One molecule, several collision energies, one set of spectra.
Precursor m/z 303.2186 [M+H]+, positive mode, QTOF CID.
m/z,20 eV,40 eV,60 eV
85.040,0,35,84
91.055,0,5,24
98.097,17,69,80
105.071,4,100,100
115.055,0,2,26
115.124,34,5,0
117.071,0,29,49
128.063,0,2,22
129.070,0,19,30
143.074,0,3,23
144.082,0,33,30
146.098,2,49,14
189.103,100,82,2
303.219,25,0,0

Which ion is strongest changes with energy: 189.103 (C11H13N2O+) at the low end, 105.071 (C8H9+) at the high end.
{"fragments": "189.103 C11H13N2O+, 146.098 C10H12N+, 144.082 C10H10N+, 143.074 C10H9N+, 129.070 C10H9+, 128.063 C10H8+, 117.071 C9H9+, 115.124 C6H15N2+", "formula": "C17H26N4O", "smiles": "NCC1CCN(C(=O)NCC2Cc3ccccc3CN2)CC1", "name": "4-(aminomethyl)-N-[(1,2,3,4-tetrahydroisoquinolin-3-yl)methyl]piperidine-1-carboxamide"}
